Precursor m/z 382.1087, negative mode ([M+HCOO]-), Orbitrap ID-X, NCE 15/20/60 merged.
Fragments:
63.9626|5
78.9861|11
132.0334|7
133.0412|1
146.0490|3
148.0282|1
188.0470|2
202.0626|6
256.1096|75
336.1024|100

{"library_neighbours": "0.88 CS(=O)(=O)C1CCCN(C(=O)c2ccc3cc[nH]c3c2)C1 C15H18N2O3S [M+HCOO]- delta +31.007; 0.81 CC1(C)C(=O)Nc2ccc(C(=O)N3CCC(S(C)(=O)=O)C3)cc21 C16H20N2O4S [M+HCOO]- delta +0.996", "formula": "C15H19N3O4S", "neutral_losses": "CH2O2 (formic acid from the adduct) to 336.1024", "smiles": "CS(=O)(=O)C1CCCN(C(=O)c2ccc3[nH]c(=O)[nH]c3c2)CC1"}
